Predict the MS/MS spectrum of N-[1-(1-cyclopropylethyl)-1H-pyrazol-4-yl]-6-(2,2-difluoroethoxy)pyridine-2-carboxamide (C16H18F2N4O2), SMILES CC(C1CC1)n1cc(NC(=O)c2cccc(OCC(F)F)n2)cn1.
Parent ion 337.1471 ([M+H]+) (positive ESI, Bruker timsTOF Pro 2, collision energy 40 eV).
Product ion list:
| n | ProductMz | Intensity | ion |
| ----- | ----- | ----- | ----- |
| 1 | 93.022 | 27 |  |
| 2 | 94.030 | 66 |  |
| 3 | 158.042 | 999 | C7H6F2NO+ |
| 4 | 176.054 | 121 |  |
| 5 | 186.037 | 118 | C8H6F2NO2+ |
| 6 | 251.075 | 427 | C11H9F2N4O+ |
| 7 | 269.086 | 67 | C11H11F2N4O2+ |
CCS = 180.8
